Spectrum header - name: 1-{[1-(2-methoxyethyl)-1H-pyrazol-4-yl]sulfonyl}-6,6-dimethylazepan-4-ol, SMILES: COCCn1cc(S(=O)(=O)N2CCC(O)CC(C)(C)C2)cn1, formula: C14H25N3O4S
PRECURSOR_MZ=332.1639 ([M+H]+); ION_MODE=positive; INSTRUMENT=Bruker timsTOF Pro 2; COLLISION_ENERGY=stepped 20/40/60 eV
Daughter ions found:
S, 30-100% at m/z 189.0337 314.1541 [C14H24N3O3S+].
M, 5-30% at m/z 232.0758 [C8H14N3O3S+] 130.9915 [C3H3N2O2S+] 332.1639 [C14H26N3O4S+] 191.0322 218.0599 [C7H12N3O3S+] 272.1068 [C11H18N3O3S+] 124.1124 [C8H14N+].
W, 0-5% at m/z 109.1014 [C8H13+] 110.0965 [C7H12N+].
